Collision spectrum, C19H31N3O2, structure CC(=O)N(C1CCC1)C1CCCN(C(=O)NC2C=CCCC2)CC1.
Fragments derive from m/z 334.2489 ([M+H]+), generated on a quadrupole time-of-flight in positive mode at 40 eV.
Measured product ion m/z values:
81.0700  0.15, 96.0810  0.07, 98.0966  0.49, 141.1028  0.15,
167.1184  0.22, 183.1135  0.37, 195.1495  0.16, 237.1603  1.00
